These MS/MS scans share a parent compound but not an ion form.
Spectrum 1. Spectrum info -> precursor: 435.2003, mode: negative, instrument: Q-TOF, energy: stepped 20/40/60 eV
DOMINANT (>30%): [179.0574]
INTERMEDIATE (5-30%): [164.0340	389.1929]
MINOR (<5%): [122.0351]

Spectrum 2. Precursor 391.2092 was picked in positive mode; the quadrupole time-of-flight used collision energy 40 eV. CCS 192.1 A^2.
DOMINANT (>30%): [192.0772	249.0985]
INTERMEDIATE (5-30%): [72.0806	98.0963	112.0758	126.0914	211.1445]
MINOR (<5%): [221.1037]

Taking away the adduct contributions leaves 390.2021 from 435.2003 as [M+HCOO]-, 390.2019 from 391.2092 as [M+H]+.
Question: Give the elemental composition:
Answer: C18H26N6O4
Question: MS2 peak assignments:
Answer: from the [M+H]+ precursor, 249.0985 C11H13N4O3+; 211.1445 C11H19N2O2+; 192.0772 C9H10N3O2+; 112.0758 C6H10NO+; 98.0963 C6H12N+
Question: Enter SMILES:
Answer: Cn1c(=O)c2c(ncn2CCCC(=O)NC(C)C(=O)N2CCCC2)n(C)c1=O
